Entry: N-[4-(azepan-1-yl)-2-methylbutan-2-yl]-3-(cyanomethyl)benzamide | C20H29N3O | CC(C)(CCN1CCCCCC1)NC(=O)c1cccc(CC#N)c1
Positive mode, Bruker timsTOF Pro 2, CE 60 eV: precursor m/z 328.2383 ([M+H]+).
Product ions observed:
(69.0705 4) <C5H9+>
(89.0387 8) <C7H5+>
(91.0543 13) <C7H7+>
(106.0660 3) <C7H8N+>
(112.1126 12) <C7H14N+>
(116.0502 70) <C8H6N+>
(134.0605 26) <C8H8NO+>
(143.0609 5) <C9H7N2+>
(144.0449 100) <C9H6NO+>
(161.0714 15) <C9H9N2O+>
(189.0662 8)
Collision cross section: 181.3
